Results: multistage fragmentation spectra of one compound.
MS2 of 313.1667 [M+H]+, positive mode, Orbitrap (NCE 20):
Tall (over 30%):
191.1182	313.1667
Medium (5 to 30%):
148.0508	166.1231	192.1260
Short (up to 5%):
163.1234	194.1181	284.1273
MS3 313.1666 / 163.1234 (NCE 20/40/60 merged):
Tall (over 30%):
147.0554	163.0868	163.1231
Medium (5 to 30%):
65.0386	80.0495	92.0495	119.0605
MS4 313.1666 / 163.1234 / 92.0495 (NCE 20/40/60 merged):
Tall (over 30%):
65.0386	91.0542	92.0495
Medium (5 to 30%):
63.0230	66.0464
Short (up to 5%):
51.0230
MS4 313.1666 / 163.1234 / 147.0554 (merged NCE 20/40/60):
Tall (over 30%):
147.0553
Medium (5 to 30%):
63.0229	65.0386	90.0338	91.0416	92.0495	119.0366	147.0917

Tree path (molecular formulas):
C17H21N4O2+, minus C7H6N2O2 gives C10H15N2+, minus C4H9N gives C6H6N+
1. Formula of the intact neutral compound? C17H20N4O2
2. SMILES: CCN(CC)c1ccc(C=NNC(=O)c2ccncc2)c(O)c1
3. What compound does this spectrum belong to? 5-(diethylammonio)-2-{(E)-[2-(pyridin-4-ylcarbonyl)hydrazinylidene]methyl}phenolate
